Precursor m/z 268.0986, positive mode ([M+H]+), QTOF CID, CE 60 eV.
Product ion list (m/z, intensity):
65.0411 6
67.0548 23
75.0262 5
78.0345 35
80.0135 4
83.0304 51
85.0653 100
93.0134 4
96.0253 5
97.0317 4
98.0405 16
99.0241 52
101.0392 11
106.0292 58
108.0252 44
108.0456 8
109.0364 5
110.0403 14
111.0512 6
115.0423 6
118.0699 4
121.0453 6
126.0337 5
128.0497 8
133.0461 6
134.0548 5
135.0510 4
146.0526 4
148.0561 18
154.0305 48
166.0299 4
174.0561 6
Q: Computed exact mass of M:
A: 267.0907
Q: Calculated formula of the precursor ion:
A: C13H15FNO4+
Q: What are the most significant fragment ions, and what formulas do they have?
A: 154.0305 C7H5FNO2+, 148.0561 C9H7FN+, 110.0403 C6H5FN+, 108.0252 C6H3FN+, 106.0292 C6H4NO+, 93.0134 C6H2F+, 85.0653 C5H9O+, 67.0548 C5H7+
Q: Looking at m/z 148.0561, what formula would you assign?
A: C9H7FN+
Q: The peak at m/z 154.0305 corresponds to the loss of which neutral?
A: C6H10O2
Q: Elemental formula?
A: C13H14FNO4
Q: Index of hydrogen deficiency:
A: 7
Q: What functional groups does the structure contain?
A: carboxylic acid, amide, benzene ring, aryl fluoride
Q: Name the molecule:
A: 4-fluoro-3-(oxane-2-amido)benzoic acid
Q: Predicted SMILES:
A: O=C(O)c1ccc(F)c(NC(=O)C2CCCCO2)c1
